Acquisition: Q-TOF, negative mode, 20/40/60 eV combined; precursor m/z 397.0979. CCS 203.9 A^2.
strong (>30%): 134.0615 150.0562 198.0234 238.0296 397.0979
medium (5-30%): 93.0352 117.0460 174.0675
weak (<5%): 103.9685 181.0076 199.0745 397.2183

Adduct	[M-H]-
Candidate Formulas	C19H18N4O4S (+0.8 ppm), C12H24F2O10S (-1.6 ppm), C12H15F5N8S (-2.2 ppm), C16H28Cl2N2OS2 (+8.0 ppm), C17H28Cl2O4S (-8.4 ppm); 192 CHNOPSFCl formulas within 10 ppm
Formula	C19H18N4O4S
Smiles	CNC(=O)c1ccc(S(=O)(=O)Nc2nnc(-c3ccc4c(c3)CCC4)o2)cc1
